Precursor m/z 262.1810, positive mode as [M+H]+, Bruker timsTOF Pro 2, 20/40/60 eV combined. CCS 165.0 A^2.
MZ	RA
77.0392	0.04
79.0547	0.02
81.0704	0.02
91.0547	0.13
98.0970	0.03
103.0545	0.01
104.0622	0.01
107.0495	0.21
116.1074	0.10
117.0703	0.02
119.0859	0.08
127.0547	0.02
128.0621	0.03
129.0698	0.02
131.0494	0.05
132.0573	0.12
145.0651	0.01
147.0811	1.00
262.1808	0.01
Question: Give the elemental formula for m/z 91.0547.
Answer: C7H7+
Question: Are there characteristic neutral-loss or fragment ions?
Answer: 107.0495 = hydroxybenzyl, 91.0547 = benzyl/tropylium, 77.0392 = phenyl
Question: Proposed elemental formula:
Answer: C16H23NO2
Question: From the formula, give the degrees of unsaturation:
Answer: 6
Question: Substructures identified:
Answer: phenol, alcohol, secondary amine, benzene ring
Question: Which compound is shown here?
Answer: 8-({[(1S,2R)-2-hydroxycyclopentyl]methyl}amino)-5,6,7,8-tetrahydronaphthalen-2-ol
Question: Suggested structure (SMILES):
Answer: C1CCc2ccc(O)cc2C1NCC1CCCC1O
